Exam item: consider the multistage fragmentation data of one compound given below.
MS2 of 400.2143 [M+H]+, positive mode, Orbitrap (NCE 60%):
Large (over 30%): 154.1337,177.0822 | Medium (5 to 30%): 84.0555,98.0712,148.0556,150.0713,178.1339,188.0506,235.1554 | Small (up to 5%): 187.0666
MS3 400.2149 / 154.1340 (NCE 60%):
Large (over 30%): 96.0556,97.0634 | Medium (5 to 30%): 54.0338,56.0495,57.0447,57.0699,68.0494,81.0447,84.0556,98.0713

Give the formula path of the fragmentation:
C21H27FN5O2+, minus C13H11FN2O2 gives C8H16N3+
- Best-fit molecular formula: C21H26FN5O2
- What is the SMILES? O=C(C)NC(Cc1c[nH]c2cc(F)ccc12)C(=O)Nc1cc(CC(C)(C)C)[nH]n1
